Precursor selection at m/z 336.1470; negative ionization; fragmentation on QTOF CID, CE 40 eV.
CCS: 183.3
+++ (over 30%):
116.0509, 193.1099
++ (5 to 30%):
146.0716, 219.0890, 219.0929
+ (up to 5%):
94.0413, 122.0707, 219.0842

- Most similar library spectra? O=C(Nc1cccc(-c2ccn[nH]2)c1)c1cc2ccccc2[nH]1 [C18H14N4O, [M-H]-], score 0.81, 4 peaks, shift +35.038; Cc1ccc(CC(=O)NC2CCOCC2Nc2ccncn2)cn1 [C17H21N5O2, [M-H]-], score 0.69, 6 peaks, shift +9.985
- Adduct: [M-H]-
- What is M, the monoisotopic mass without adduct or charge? 337.1539
- Which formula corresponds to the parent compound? C18H19N5O2
- What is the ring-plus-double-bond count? 12
- SMILES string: N#Cc1cccc(CC(=O)NC2CCOCC2Nc2ccncn2)c1
